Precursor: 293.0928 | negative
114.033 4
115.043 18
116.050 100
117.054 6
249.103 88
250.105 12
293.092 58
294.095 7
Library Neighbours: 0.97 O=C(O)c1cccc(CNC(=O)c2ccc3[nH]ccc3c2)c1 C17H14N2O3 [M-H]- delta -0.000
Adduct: [M-H]-
Candidate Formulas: C17H14N2O3 (-1.2 ppm), C8H16FN6O3P (-1.6 ppm), C9H16ClFN6O2 (-2.2 ppm); 40 CHNOPSFCl formulas within 10 ppm
Formula: C17H14N2O3
Fragments: 249.103 C16H13N2O-, 116.050 C8H6N-, 115.043 C8H5N-, 114.033 C8H4N-
Neutral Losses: CO2 (carbon dioxide) to 249.103
Smiles: O=C(O)c1ccc(C)c(NC(=O)c2ccc3cc[nH]c3c2)c1
Name: 3-(1H-indole-6-amido)-4-methylbenzoic acid
Instrument: Bruker timsTOF Pro 2
Collision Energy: stepped 20/40/60 eV
Ccs: 185.6
